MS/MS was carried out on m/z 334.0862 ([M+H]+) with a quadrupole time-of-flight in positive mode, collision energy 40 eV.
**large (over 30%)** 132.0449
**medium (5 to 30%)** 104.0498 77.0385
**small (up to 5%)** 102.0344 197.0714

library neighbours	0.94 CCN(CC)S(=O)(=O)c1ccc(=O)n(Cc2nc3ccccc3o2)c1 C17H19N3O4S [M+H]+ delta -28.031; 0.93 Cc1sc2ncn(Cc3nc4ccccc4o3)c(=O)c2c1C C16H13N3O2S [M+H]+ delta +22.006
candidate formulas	C8H21ClN5O3PS (-0.6 ppm), C15H15N3O4S (+1.8 ppm), C11H19F3NO3PS (+4.2 ppm), C14H18F2NO2PS (+7.6 ppm); 76 CHNOPSFCl formulas within 10 ppm
formula	C15H15N3O4S
fragments	132.0449 C8H6NO+; 104.0498 C7H6N+; 102.0344 C7H4N+; 77.0385 C6H5+
smiles	CN(C)S(=O)(=O)c1ccc(=O)n(Cc2nc3ccccc3o2)c1
